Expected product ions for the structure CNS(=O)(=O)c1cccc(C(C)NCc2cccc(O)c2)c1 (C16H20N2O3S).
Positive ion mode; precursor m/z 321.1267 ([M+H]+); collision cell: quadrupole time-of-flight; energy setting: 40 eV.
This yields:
77.039:222[C6H5+] 79.055:194[C6H7+] 93.996:201[CH4NO2S+] 103.054:388[C8H7+] 105.070:999[C8H9+] 107.049:972[C7H7O+] 119.073:32[C8H9N+] 121.065:50[C8H9O+] 134.097:109[C9H12N+] 167.017:49[C8H7O2S+] 169.032:194[C8H9O2S+] 198.059:152[C9H12NO2S+]
Collision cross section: 178.0
